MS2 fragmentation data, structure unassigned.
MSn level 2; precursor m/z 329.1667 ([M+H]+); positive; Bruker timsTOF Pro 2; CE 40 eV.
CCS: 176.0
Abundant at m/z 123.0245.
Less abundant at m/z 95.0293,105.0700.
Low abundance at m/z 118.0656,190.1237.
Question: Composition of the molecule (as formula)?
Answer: C19H21FN2O2
Question: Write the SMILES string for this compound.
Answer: O=C(NCc1ccccc1CN1CCOCC1)c1ccc(F)cc1
